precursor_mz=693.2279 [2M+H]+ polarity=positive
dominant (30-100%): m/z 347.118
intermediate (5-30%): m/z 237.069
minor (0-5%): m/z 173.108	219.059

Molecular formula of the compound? C16H18N4O3S. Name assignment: 3-({[1-(2,3-dimethylphenyl)-1H-imidazol-2-yl]sulfonyl}methyl)-5-ethyl-1,2,4-oxadiazole. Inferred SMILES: CCc1nc(CS(=O)(=O)c2nccn2-c2cccc(C)c2C)no1. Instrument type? Bruker timsTOF Pro 2. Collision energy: 40 eV. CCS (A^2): 248.4.
